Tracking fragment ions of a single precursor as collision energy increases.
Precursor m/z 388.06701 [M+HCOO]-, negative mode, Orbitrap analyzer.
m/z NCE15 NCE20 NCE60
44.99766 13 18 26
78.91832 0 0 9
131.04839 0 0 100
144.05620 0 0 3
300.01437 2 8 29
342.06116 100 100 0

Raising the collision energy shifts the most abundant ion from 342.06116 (C17H17BrN3-) to 131.04839 (C7H5N3-).
Neutral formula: C17H18BrN3
Identified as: N-[(4-BROMOPHENYL)METHYL]-1-(PROPAN-2-YL)-1H-1,3-BENZODIAZOL-2-AMINE
Can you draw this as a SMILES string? CC(C)n1c(NCc2ccc(Br)cc2)nc2ccccc21
